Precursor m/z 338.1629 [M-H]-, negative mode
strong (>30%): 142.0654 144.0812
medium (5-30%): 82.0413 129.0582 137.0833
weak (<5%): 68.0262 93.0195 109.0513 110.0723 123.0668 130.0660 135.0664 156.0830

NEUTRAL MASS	339.1695
CANDIDATE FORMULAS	C15H22FN5O3 (-1.4 ppm), C18H21N5O2 (+1.9 ppm), C10H25N7O4S (+3.8 ppm), C10H26ClN9S (-5.5 ppm), C14H27ClFN3O3 (-6.8 ppm); 34 CHNOPSFCl formulas within 10 ppm
FORMULA	C18H21N5O2
SMILES	c1[nH]c2cccc(C)c2c1CC(=O)N1CCOCC1c1ncnn1C
INSTRUMENT	Bruker timsTOF Pro 2
COLLISION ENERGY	60 eV
CCS	174.5
